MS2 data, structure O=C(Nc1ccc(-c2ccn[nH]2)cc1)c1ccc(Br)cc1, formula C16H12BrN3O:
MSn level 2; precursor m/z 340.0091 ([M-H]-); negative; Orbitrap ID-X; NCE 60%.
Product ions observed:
Product m/z:
41.998,78.919,141.046,156.046,184.052
intensity:
6,100,3,3,52
assignment:
CNO-,Br-,C9H5N2-,-,C10H6N3O-
